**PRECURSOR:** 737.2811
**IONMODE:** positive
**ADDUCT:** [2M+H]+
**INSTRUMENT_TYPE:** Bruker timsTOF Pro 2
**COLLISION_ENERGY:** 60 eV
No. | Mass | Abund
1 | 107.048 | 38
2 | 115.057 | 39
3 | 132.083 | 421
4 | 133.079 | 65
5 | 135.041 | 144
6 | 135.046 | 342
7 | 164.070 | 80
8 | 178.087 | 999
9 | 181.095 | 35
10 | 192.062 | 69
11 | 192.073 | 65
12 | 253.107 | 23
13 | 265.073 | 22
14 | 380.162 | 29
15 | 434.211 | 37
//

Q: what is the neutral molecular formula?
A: C20H20N2O5
Q: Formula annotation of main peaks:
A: 178.087 C10H12NO2+; 164.070 C9H10NO2+; 135.046 C8H7O2+; 107.048 C7H7O+
Q: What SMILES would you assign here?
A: O=C(O)C1c2ccccc2CCN1C(=O)CNC(=O)c1cccc(OC)c1
